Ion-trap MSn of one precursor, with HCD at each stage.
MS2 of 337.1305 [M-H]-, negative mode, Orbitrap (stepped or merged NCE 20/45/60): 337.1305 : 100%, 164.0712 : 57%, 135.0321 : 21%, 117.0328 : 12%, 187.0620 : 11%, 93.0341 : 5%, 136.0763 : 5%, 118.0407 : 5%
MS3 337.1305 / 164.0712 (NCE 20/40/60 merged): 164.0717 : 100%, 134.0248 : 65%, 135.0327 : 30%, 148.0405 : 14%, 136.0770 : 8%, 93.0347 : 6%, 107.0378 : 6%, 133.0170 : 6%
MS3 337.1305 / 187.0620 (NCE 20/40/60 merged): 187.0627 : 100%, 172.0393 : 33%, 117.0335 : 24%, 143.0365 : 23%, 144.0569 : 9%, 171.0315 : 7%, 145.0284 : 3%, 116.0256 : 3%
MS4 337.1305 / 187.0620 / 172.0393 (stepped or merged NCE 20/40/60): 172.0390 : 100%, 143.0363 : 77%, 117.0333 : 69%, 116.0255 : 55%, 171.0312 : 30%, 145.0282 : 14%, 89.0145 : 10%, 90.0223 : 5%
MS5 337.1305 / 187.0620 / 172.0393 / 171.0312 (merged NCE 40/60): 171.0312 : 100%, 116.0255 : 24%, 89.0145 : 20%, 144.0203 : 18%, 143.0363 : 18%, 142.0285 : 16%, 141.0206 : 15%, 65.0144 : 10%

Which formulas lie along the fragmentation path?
C18H17N4O3-, minus C9H7N3O gives C9H10NO2-
C18H17N4O3-, minus C9H10O2 gives C9H7N4O-, minus CH3 gives C8H4N4O-, minus H gives C8H3N4O-
Q: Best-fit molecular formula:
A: C18H18N4O3
Q: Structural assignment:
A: CCN(Cc1ccc2c(c1)OCCO2)C(=O)c1cnc2nc[nH]c2c1
